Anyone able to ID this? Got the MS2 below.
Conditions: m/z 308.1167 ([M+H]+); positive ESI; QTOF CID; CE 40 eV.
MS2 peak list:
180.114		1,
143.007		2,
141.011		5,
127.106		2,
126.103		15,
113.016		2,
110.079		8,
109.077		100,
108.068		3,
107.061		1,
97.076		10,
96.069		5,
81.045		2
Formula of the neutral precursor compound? C15H18ClN3O2. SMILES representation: Cn1ccnc1CCNC(=O)CCOc1ccccc1Cl.
